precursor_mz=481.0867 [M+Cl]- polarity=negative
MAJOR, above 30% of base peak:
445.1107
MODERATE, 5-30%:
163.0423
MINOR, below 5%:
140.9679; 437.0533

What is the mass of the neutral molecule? 446.1179
Which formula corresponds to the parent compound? C21H23ClN4O3S
Can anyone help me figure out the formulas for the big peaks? 445.1107 C21H22ClN4O3S-
Parent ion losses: ClH (hydrogen chloride) to 445.1107
Structure, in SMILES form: O=c1c2ccccc2c(CNS(=O)(=O)c2cccc(Cl)c2)nn1CCN1CCCC1
Instrument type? Orbitrap ID-X
Energy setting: NCE 15%
